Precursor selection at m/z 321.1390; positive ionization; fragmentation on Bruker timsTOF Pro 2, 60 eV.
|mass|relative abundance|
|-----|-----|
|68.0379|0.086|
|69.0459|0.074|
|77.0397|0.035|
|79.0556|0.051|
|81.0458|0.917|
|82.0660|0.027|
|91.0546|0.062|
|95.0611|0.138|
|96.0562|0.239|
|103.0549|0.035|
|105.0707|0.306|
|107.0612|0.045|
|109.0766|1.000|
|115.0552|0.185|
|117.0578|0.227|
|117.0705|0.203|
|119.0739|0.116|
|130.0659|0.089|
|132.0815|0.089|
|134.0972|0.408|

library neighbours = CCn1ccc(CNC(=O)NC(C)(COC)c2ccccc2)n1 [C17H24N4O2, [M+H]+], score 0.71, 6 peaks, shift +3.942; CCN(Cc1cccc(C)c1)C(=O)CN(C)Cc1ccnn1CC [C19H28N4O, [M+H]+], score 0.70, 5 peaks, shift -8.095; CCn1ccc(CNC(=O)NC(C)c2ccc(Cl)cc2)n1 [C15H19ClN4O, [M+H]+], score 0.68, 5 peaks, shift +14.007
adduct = [M+H]+
formula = C15H20N4O2S
precursor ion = C15H21N4O2S+
fragments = 134.0972 C9H12N+, 109.0766 C6H9N2+, 81.0458 C4H5N2+
smiles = O=S(=O)(NCCCn1cccn1)N1CCc2ccccc2C1
